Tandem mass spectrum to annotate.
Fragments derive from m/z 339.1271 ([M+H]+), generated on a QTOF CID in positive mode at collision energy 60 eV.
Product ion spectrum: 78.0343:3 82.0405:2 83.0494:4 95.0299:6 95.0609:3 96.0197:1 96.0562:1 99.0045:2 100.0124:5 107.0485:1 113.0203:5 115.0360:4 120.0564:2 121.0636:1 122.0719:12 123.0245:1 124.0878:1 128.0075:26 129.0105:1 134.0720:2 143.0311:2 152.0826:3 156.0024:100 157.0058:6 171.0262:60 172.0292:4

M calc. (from [M+H]+): 339.1271 - 1.0073 = 338.1198 Da
10 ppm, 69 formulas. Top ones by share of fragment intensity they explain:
C15H16F2N4O3 +2.3 ppm, 100%
C13H21F2N2O4P -2.6 ppm, 100%
C15H19FN4O2S -4.3 ppm, 100%
Tied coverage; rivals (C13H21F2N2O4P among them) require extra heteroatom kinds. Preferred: C15H16F2N4O3, +2.3 ppm, RDBE 9.
The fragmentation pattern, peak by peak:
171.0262 C8H5F2O2+, loss of C7H12N4O
115.0360 C6H5F2+, loss of C9H12N4O3
113.0203 C6H3F2+, loss of C9H14N4O3
83.0494 C5H7O+, loss of C10H10F2N4O2
What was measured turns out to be COc1c(F)ccc(F)c1C(=O)NCC1CCOC1c1ncn[nH]1, i.e. C15H16F2N4O3.
